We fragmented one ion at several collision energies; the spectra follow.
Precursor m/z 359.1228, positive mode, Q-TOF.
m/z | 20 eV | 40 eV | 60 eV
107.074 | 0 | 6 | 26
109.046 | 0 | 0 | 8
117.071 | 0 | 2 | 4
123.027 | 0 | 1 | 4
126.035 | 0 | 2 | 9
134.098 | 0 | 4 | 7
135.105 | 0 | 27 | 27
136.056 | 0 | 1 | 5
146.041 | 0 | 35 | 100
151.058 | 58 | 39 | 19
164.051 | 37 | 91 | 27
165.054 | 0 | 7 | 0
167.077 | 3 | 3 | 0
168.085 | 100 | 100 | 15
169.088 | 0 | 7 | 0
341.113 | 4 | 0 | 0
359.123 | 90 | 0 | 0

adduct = [M+H]+
fragments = 164.051 C9H7FNO+; 146.041 C9H5FN+
formula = C19H19FN2O2S
name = 7-fluoro-N-(3-methyl-4,5,6,7-tetrahydro-1-benzothiophen-2-yl)-2-oxo-1,2,3,4-tetrahydroquinoline-4-carboxamide
smiles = Cc1c(NC(=O)C2CC(=O)Nc3cc(F)ccc32)sc2c1CCCC2
